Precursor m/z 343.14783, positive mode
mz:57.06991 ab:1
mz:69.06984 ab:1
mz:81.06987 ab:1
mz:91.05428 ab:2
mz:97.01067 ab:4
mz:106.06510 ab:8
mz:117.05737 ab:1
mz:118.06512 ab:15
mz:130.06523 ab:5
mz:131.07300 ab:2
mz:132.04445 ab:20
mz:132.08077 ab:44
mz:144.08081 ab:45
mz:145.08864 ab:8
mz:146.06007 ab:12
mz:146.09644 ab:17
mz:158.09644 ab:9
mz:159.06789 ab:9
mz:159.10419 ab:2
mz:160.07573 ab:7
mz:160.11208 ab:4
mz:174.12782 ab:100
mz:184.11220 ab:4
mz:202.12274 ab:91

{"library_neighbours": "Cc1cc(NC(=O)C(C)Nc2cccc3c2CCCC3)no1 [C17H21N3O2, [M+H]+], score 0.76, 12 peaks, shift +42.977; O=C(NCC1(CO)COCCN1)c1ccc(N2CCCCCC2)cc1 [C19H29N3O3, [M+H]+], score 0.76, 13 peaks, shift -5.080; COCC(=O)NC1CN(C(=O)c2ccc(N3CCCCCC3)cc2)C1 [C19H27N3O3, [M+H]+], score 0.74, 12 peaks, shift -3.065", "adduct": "[M+H]+", "candidate_formulas": "C11H24ClFN6OS (+0.2 ppm), C19H22N2O2S (+1.0 ppm), C16H20F6O (-3.7 ppm); 30 CHNOPSFCl formulas within 5 ppm", "formula": "C19H22N2O2S", "smiles": "c12ccccc1N(C(CC)C(=O)NCc1cccs1)C(=O)CCC2", "name": "2-(2-OXO-2,3,4,5-TETRAHYDRO-1H-1-BENZAZEPIN-1-YL)-N-[(THIOPHEN-2-YL)METHYL]BUTANAMIDE", "instrument": "Orbitrap ID-X", "collision_energy": "NCE 60%"}
